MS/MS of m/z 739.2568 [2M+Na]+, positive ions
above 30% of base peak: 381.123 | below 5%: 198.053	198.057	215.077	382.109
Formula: C19H19FN2O4
Fragments: 381.123 C19H19FN2NaO4+, 198.053 C10H9NNaO2+
Smiles: O=C(O)CC(NC(=O)c1cc2c([nH]c1=O)CCCC2)c1ccc(F)cc1
Instrument: Bruker timsTOF Pro 2
Collision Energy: stepped 20/40/60 eV
Ccs: 271.4
